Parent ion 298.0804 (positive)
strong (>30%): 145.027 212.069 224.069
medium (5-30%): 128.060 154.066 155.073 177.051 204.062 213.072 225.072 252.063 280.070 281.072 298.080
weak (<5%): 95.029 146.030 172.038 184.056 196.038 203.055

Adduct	[M+H]+
Formula	C13H10F3N3O2
Smiles	O=C(O)c1nnn(-c2cccc(C(F)(F)F)c2)c1C1CC1
Name	5-cyclopropyl-1-[3-(trifluoromethyl)phenyl]-1H-1,2,3-triazole-4-carboxylic acid
Instrument	Bruker timsTOF Pro 2
Collision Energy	20/40/60 eV combined
Ccs	161.9
